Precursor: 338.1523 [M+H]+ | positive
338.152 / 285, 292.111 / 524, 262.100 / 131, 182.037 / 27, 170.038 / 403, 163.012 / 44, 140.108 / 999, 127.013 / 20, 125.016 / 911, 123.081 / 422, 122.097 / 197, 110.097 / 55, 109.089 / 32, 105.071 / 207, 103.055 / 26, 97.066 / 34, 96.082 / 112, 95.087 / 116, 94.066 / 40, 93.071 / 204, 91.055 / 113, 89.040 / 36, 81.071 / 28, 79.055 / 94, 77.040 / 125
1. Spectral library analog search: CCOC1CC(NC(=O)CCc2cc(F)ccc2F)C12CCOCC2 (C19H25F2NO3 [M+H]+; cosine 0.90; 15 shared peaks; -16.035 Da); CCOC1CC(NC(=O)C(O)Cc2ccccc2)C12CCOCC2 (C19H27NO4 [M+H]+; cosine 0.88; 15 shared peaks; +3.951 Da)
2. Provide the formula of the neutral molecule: C18H24ClNO3
3. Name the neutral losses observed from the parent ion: C2H6O (ethanol) to 292.111
4. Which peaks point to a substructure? 125.016 = chlorobenzyl, 91.055 = benzyl/tropylium, 77.040 = phenyl
5. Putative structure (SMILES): CCOC1CC(NC(=O)Cc2ccccc2Cl)C12CCOCC2
6. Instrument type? Bruker timsTOF Pro 2
7. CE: stepped 20/40/60 eV
8. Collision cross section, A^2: 175.2
